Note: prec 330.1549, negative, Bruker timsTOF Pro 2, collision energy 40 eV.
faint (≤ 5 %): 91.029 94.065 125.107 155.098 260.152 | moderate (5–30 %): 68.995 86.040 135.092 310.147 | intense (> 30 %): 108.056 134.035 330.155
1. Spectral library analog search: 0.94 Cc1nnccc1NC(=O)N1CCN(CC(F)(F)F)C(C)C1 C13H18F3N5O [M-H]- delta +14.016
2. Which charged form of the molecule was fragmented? [M-H]-
3. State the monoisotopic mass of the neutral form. 331.1620
4. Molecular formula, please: C14H20F3N5O
5. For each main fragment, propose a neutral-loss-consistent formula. 135.092 C8H11N2-, 134.035 C6H4N3O-, 108.056 C5H6N3-, 86.040 C4H5FN-, 68.995 CF3-
6. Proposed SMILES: N1(CC(F)(F)F)C(C)CN(C(=O)Nc2ccnnc2C)CC1C
7. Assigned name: (3R,5S)-3,5-dimethyl-N-(3-methylpyridazin-4-yl)-4-(2,2,2-trifluoroethyl)piperazine-1-carboxamide
